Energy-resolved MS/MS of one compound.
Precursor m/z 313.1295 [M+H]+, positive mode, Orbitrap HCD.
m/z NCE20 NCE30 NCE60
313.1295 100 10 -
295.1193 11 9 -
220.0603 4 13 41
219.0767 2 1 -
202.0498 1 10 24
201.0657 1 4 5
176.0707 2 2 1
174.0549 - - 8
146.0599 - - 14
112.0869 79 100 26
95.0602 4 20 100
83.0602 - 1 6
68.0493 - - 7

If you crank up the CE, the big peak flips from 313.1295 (C16H17N4O3+) to 95.0602 (C5H7N2+).
Assign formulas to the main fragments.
295.1193 C16H15N4O2+; 202.0498 C11H8NO3+; 146.0599 C9H8NO+; 112.0869 C5H10N3+; 95.0602 C5H7N2+
Formula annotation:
C16H16N4O3
Compound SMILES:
COc1ccc2c(=O)c(C(=O)NCCc3cnc[nH]3)c[nH]c2c1
